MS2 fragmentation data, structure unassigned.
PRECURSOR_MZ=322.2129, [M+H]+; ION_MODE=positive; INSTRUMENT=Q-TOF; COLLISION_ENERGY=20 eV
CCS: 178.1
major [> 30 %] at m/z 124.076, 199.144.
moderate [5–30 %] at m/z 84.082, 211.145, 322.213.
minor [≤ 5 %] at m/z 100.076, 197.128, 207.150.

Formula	C17H27N3O3
Groups	amide, tertiary amine, piperidine, morpholine
Smiles	CCc1nc(C)c(CN2CCCCC2C(=O)N2CCOCC2)o1
